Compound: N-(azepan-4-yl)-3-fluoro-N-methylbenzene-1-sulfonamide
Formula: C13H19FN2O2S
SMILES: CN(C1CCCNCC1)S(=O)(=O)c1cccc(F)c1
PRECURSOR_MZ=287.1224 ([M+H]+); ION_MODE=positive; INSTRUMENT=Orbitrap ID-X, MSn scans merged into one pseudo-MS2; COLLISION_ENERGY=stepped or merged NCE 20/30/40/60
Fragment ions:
{98.0963, 100%}|{44.0495, 32%}|{287.1229, 13%}|{69.0697, 5%}|{41.0386, 3%}|{55.0542, 2%}|{56.0494, 2%}
